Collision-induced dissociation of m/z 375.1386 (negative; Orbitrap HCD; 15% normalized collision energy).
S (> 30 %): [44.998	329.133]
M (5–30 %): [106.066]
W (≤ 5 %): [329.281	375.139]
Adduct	[M+HCOO]-
Neutral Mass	330.1402
Candidate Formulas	C18H22N2O2S (+0.6 ppm), C16H27O3PS (-4.4 ppm), C8H23FN8OS2 (-4.9 ppm); 31 CHNOPSFCl formulas within 5 ppm
Formula	C18H22N2O2S
Precursor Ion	C19H23N2O4S-
Fragments	329.133 C18H21N2O2S-, 106.066 C7H8N-
Rdbe	9
Smiles	c1(C2(CNC(=O)Nc3ccccc3C)CCOCC2)cccs1
